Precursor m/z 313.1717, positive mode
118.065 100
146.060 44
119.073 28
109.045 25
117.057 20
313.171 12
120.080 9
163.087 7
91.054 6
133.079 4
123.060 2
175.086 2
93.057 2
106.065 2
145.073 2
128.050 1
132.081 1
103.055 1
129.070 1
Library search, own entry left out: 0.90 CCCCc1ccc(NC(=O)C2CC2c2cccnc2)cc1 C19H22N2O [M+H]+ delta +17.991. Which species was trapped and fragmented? [M+H]+. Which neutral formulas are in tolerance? C19H21FN2O (+2.0 ppm), C9H19F3N8O (+3.3 ppm), C18H26ClFO (-3.8 ppm), C12H18F2N8 (+7.0 ppm), C13H26ClFN2O3 (+9.0 ppm); 28 CHNOPSFCl formulas within 10 ppm. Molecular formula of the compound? C19H21FN2O. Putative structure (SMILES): CC(C)(CNC(=O)C1CC1c1cccnc1)c1cccc(F)c1. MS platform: Bruker timsTOF Pro 2. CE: 40 eV. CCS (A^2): 175.1.
